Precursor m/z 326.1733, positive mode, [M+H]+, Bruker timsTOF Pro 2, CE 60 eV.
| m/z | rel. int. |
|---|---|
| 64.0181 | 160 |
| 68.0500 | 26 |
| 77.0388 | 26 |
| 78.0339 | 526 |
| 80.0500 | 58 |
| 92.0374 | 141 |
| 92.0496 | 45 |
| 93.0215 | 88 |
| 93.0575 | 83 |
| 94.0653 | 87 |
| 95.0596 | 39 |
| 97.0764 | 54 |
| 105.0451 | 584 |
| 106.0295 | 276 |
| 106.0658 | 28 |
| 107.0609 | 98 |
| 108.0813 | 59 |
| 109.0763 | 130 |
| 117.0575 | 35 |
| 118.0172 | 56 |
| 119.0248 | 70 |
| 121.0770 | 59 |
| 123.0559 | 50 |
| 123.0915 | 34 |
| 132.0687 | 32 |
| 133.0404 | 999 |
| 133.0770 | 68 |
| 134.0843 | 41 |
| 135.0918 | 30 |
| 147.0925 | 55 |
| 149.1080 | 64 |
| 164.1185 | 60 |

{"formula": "C16H19N7O", "smiles": "Cc1n[nH]c(C)c1C1CCCN1C(=O)c1cnc2c(c1)nnn2C"}
